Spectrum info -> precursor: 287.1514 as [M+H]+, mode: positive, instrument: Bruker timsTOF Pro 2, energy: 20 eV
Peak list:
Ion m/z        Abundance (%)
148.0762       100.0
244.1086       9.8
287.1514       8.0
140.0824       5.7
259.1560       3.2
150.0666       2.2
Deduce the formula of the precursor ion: C15H19N4O2+
Suggest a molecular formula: C15H18N4O2
Note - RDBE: 9
SMILES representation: n1cc(N(C)C(=O)C2NCCOc3ccccc32)cn1C
